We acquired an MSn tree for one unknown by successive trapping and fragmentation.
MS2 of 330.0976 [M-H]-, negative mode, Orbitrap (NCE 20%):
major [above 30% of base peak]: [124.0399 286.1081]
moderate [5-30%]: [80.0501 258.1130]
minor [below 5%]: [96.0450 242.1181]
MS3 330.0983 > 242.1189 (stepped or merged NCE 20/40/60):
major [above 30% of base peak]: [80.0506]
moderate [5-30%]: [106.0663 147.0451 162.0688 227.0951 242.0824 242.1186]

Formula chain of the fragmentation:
C17H16NO6- -(C2O4)-> C15H16NO2-
FORMULA: C17H17NO6
SMILES: COc1cccc2c1OCC(NC(=O)c1cc(C)c(C(=O)O)o1)C2
